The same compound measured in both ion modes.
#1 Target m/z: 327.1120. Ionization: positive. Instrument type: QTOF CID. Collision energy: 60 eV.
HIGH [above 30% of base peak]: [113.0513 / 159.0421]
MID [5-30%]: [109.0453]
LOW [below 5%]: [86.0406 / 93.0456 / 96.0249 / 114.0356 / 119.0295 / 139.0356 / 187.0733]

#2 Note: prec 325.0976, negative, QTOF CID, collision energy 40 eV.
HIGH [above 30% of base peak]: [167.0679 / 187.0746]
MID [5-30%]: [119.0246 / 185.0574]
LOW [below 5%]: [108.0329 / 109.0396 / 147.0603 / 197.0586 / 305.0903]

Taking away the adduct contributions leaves 326.1047 from 327.1120 as [M+H]+, 326.1049 from 325.0976 as [M-H]-.
Formula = C16H14F4N2O
Fragments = from the [M+H]+ precursor, 113.0513 C5H6FN2+; 109.0453 C7H6F+; 96.0249 C5H3FN+
Smiles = CC(C)(C(=O)Nc1ccncc1F)c1cccc(C(F)(F)F)c1
